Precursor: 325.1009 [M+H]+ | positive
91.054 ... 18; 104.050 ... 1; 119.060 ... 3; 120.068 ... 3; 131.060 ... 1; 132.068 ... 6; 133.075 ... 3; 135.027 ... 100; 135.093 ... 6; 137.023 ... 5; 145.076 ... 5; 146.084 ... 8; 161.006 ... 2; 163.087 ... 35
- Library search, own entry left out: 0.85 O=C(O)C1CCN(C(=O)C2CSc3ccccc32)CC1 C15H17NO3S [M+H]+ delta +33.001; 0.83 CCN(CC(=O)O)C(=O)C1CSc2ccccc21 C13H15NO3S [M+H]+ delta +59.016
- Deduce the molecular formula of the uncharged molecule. C18H16N2O2S
- Can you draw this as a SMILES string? CN1C(=O)CN(C(=O)C2CSc3ccccc32)c2ccccc21
- Instrument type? Bruker timsTOF Pro 2
- Which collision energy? 40 eV
- Collision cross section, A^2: 170.1
